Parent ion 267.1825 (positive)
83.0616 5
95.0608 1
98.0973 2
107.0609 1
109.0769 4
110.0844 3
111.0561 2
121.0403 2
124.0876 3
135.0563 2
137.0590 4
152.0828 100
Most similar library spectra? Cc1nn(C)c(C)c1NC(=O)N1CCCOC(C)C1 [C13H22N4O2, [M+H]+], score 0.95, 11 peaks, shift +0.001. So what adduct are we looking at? [M+H]+. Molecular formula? C13H22N4O2. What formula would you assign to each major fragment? 152.0828 C7H10N3O+, 109.0769 C6H9N2+, 83.0616 C4H7N2+. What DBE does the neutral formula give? 5. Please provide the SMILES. Cc1nn(C)c(C)c1NC(=O)N(C)CC1(O)CCC1. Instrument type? Bruker timsTOF Pro 2. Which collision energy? 40 eV. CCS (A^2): 165.8.
